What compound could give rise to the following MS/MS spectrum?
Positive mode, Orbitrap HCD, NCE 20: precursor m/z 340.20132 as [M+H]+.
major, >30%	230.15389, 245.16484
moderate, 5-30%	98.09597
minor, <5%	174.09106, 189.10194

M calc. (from [M+H]+): 340.20132 - 1.0073 = 339.1940 Da
Filtering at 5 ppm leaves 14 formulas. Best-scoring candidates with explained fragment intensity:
C15H26ClN7 +0.7 ppm, 100%
C10H23F2N9O2 -0.7 ppm, 100%
C20H25N3O2 -1.9 ppm, 100%
C14H31Cl2N5 -4.7 ppm, 100%
Coverage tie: C20H25N3O2 and C15H26ClN7. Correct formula C20H25N3O2, mass error -1.9 ppm, RDBE 10.
Explained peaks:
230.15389 C15H20NO+, loss of C5H6N2O
98.09597 C6H12N+, loss of C14H14N2O2
Proposed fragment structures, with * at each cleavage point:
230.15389 *CC1CCCN(C(=O)Cc2ccc(C)cc2)C1
98.09597 *CC1CCCN(*)C1
Structure: Cc1ccc(CC(=O)N2CCCC(COc3ncc(C)cn3)C2)cc1 (C20H25N3O2).
